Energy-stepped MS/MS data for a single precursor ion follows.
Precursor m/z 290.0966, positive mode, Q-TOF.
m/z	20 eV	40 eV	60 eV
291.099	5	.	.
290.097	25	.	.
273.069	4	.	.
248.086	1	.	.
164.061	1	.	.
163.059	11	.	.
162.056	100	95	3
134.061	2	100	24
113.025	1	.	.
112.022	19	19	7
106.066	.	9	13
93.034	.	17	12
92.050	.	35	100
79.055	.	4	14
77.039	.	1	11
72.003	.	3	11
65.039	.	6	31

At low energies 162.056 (C9H8NO2+) dominates the spectrum; 92.050 (C6H6N+) does so at high energies.
Question: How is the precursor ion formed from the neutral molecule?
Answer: [M+H]+
Question: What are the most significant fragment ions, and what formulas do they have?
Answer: 162.056 C9H8NO2+, 134.061 C8H8NO+, 112.022 C5H6NS+, 106.066 C7H8N+, 92.050 C6H6N+, 79.055 C6H7+, 77.039 C6H5+
Question: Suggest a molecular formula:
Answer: C14H15N3O2S
Question: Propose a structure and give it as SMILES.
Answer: CC(=O)Nc1cccc(C(=O)NCc2nc(C)cs2)c1
